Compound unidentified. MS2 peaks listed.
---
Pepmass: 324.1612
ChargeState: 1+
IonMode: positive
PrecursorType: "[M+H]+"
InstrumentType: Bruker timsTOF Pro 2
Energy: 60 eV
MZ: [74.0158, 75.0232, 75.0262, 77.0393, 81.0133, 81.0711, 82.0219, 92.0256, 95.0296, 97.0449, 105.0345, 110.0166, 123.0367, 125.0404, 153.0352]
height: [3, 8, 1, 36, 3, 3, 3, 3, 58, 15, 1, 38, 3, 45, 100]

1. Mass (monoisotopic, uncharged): 323.1533
2. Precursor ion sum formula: C17H23FNO4+
3. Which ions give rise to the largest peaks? 153.0352 C8H6FO2+, 125.0404 C7H6FO+, 110.0166 C6H3FO+, 97.0449 C6H6F+, 95.0296 C6H4F+
4. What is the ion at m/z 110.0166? C6H3FO+
5. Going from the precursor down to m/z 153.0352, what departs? C9H17NO2
6. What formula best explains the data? C17H22FNO4
7. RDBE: 7
8. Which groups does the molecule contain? ester, amide, methoxy, benzene ring, aryl fluoride
9. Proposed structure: CCOC(=O)C1(NC(=O)c2ccc(OC)c(F)c2)CCCCC1
10. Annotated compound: ethyl 1-(3-fluoro-4-methoxybenzamido)cyclohexane-1-carboxylate
